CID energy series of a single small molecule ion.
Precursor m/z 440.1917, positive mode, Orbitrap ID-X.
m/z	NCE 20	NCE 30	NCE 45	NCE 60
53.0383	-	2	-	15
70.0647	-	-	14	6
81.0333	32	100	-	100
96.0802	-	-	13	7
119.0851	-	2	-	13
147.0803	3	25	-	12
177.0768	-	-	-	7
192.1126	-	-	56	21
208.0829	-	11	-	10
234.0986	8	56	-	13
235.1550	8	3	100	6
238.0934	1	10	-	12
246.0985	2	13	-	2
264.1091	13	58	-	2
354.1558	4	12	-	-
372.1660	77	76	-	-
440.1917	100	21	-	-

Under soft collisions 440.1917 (C22H26N5O5+) leads; under hard collisions 81.0333 (C5H5O+) leads.
Precursor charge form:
[M+H]+
Determine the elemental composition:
C22H25N5O5
Structure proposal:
Cc1ccccc1OCC(O)Cn1c(NCc2ccco2)nc2c1c(=O)n(C)c(=O)n2C
